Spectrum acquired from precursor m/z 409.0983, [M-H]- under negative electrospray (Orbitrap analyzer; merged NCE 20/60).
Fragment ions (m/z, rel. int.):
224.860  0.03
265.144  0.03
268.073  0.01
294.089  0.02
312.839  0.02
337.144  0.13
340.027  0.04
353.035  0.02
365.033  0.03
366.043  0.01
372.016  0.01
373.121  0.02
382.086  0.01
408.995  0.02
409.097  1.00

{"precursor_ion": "C22H19Cl2N4-", "formula": "C22H20Cl2N4", "rdbe": "14", "class": "Organoheterocyclic compounds > Quinolines and derivatives > Imidazoquinolines", "smiles": "Clc1ccc(Nc2nc3ccccc3c3nc(C4CCCCC4)[nH]c23)cc1Cl"}
